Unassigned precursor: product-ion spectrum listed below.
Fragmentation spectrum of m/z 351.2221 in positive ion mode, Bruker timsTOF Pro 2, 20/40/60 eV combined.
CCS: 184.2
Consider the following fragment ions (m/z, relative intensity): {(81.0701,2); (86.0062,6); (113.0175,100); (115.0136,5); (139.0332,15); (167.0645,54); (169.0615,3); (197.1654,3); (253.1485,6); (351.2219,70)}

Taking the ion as [M+H]+, the neutral mass is 351.2221 - 1.0073 = 350.2148 Da.
Of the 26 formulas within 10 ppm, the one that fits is C18H30N4OS (+2.3 ppm, RDBE 6).
Can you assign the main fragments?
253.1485 C12H21N4S+, loss of C6H10O
197.1654 C11H21N2O+, loss of C7H10N2S
167.0645 C8H11N2S+, loss of C10H20N2O
139.0332 C6H7N2S+, loss of C12H24N2O
113.0175 C4H5N2S+, loss of C14H26N2O
86.0062 C3H4NS+, loss of C15H27N3O
These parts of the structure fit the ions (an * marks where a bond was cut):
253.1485 *N1CCN(C2CCN(c3nccs3)CC2)CC1
197.1654 *C(*)N1CCN(C(=O)CCC(C)C)CC1
167.0645 *C1CCN(c2nccs2)CC1
86.0062 *c1nccs1
Conclusion: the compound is c1(N2CCC(N3CCN(C(=O)CCC(C)C)CC3)CC2)nccs1, formula C18H30N4OS.
